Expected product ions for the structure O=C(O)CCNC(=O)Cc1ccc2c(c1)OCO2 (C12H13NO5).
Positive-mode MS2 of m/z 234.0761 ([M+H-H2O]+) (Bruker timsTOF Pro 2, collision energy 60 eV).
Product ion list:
strong (>30%): 77.039 [C6H5+] 105.035 [C7H5O+] 135.046 [C8H7O2+]
medium (5-30%): 79.055 [C6H7+] 106.063
weak (<5%): 117.056 143.046
Ion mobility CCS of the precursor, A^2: 151.5
